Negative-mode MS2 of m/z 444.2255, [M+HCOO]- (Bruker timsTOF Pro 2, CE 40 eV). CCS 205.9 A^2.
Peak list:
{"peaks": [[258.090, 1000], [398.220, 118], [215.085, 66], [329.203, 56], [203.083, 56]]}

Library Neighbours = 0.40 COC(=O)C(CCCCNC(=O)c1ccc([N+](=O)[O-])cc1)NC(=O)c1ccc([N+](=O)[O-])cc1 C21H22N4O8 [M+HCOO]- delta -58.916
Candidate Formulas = C21H29N5O3 (+0.6 ppm), C17H33F3N3O2P (+2.6 ppm), C12H34N9O2PS (-5.2 ppm); 53 CHNOPSFCl formulas within 10 ppm
Formula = C21H29N5O3
Neutral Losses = CH2O2 (formic acid from the adduct) to 398.220
Smiles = CN1C2CCC1CN(C(=O)NCc1ccc(C(=O)N3CCNC(=O)C3)cc1)CC2
Name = 9-methyl-N-{[4-(3-oxopiperazine-1-carbonyl)phenyl]methyl}-3,9-diazabicyclo[4.2.1]nonane-3-carboxamide
